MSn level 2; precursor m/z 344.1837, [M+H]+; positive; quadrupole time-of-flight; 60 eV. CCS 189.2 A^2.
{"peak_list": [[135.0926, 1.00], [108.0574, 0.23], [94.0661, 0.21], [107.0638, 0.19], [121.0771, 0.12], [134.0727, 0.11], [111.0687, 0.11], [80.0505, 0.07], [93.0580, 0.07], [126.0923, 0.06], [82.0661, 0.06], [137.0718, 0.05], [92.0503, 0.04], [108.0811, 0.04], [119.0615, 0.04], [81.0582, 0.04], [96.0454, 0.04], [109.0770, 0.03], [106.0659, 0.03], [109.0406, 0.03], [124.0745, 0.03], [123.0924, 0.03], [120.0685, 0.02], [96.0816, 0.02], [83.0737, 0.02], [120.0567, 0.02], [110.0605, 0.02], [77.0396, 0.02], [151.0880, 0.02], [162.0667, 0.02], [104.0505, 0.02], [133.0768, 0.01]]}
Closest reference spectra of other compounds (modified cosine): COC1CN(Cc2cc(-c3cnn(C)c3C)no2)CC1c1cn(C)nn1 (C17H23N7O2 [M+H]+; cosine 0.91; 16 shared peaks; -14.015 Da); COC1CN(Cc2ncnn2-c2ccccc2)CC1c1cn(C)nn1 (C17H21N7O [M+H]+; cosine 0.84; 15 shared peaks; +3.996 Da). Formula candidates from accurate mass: C16H21N7O2 (+2.2 ppm), C18H30ClNOS (+8.0 ppm), C14H31Cl2N3O2 (-8.5 ppm); 41 CHNOPSFCl formulas within 10 ppm. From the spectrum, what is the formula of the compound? C16H21N7O2. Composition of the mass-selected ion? C16H22N7O2+. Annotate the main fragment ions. 135.0926 C8H11N2+; 108.0574 C5H6N3+; 94.0661 C6H8N+. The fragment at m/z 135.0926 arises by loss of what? C8H11N5O2. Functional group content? methoxy, tertiary amine, pyrrolidine, pyrazole. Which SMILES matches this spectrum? COC1CN(Cc2cc(-c3cnn(C)c3)no2)CC1c1cn(C)nn1.
